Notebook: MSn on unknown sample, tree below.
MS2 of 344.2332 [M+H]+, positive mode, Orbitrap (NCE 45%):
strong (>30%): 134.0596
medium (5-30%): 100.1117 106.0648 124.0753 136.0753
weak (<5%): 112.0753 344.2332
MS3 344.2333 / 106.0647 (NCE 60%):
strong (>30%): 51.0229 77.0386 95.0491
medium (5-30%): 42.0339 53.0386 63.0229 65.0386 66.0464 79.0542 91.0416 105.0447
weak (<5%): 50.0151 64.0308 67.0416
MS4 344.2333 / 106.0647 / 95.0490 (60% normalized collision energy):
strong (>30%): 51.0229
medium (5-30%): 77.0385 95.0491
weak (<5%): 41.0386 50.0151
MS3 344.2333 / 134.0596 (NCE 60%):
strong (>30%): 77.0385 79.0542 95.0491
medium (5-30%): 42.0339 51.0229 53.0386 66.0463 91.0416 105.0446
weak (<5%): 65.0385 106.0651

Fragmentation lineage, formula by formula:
C20H30N3O2+, minus C13H22N2O2 gives C7H8N+
C20H30N3O2+, minus C12H22N2O gives C8H8NO+
Formula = C20H29N3O2
Name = 2,6-dimethyl-3-[4-(4-methylpiperidine-1-carbonyl)piperidine-1-carbonyl]pyridine
Smiles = Cc1ccc(C(=O)N2CCC(C(=O)N3CCC(C)CC3)CC2)c(C)n1
